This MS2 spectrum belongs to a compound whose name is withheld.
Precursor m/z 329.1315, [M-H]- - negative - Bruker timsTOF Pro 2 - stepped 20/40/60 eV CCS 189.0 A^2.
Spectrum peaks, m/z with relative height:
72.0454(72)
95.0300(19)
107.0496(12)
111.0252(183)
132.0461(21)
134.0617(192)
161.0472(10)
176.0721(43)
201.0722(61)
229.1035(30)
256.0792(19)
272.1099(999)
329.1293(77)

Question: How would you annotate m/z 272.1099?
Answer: C16H15FNO2-
Question: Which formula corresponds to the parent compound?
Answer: C18H19FN2O3
Question: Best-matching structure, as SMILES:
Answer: CNC(=O)CC(=O)NCc1ccc(Oc2ccc(F)cc2)c(C)c1
